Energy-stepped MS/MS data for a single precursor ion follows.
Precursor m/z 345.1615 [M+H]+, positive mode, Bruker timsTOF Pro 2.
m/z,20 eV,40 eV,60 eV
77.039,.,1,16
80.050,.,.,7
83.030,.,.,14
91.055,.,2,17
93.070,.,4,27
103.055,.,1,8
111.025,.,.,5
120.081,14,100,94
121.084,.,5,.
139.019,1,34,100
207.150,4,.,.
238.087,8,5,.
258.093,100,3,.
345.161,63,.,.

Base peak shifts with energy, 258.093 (C15H13FNO2+) first, then 139.019 (C7H4FO2+) at the top of the ramp.
What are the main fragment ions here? 258.093 C15H13FNO2+, 139.019 C7H4FO2+, 120.081 C8H10N+, 93.070 C7H9+, 91.055 C7H7+, 83.030 C5H4F+
Top-ranked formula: C19H21FN2O3
Best-matching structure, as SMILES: Cc1ccc(CN2CCOCC2)cc1NC(=O)c1c(O)cccc1F
